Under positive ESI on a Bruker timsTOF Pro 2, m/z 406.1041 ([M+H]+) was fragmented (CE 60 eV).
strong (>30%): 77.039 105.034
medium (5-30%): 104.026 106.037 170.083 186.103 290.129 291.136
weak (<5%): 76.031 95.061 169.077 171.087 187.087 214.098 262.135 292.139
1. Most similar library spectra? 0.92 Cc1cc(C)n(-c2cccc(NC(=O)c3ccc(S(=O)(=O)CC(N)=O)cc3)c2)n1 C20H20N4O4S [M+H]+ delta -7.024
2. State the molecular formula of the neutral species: C19H17F2N3O3S
3. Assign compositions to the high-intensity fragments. 291.136 C18H17N3O+; 290.129 C18H16N3O+; 169.077 C11H9N2+; 105.034 C7H5O+; 95.061 C5H7N2+; 77.039 C6H5+
4. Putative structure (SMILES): Cc1cc(C)n(-c2cccc(NC(=O)c3ccc(S(=O)(=O)C(F)F)cc3)c2)n1
